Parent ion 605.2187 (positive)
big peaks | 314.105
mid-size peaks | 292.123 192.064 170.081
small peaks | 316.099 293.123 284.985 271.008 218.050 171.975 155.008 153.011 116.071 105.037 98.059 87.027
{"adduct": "[2M+Na]+", "formula": "C12H21NO5S", "fragments": "170.081 C8H12NO3+, 116.071 C5H10NO2+", "smiles": "CC(C)CS(=O)(=O)CCC(=O)N1CCC(C(=O)O)C1", "instrument": "Bruker timsTOF Pro 2", "collision_energy": "60 eV", "ccs": "225.0"}
